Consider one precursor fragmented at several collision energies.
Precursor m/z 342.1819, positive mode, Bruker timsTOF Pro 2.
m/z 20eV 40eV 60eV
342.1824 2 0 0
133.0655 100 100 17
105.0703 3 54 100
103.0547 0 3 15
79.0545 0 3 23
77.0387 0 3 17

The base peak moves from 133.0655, C9H9O+, at the lowest energy to 105.0703, C8H9+, at the highest.
ADDUCT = [M+H]+
FRAGMENTS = 133.0655 C9H9O+; 105.0703 C8H9+; 103.0547 C8H7+; 77.0387 C6H5+
FORMULA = C19H23N3O3
SMILES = Cc1cc(C(=O)N2CCCC(NC(=O)c3c(C)cccc3C)C2)on1
